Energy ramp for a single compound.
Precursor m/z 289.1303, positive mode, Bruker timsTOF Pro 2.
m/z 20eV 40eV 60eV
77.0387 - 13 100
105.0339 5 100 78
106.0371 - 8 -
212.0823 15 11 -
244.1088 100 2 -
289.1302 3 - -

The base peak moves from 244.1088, C13H14N3O2+, at the lowest energy to 77.0387, C6H5+, at the highest.
Question: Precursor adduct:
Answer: [M+H]+
Question: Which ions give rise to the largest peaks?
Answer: 244.1088 C13H14N3O2+; 212.0823 C12H10N3O+; 77.0387 C6H5+
Question: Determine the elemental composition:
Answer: C14H16N4O3
Question: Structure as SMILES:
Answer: COC1CC(C(N)=O)N(c2noc(-c3ccccc3)n2)C1
Question: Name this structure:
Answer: (2S,4S)-4-methoxy-1-(5-phenyl-1,2,4-oxadiazol-3-yl)pyrrolidine-2-carboxamide
